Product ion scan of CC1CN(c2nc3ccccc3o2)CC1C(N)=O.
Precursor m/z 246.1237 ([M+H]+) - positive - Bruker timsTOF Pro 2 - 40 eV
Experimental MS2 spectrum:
strong (>30%): 229.0977 211.0873
medium (5-30%): 201.1028 184.0763 170.0609 159.0578 147.0557 135.0564
CCS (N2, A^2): 154.6
